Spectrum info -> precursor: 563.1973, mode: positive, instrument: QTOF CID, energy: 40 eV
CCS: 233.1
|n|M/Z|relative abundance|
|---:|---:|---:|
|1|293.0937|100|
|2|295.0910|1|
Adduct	[2M+Na]+
Formula	C12H18N2O3S
